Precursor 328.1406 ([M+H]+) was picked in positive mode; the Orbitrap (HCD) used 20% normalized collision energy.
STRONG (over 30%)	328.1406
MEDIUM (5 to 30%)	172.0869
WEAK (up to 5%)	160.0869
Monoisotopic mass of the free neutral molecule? 327.1331. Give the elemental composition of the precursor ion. C16H18N5O3+. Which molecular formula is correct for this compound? C16H17N5O3. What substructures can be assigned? amide; imide; pyridine; pyrazole. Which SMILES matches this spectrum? Cn1nc(-c2cccnc2)cc1CNC(=O)CN1C(=O)CCC1=O.
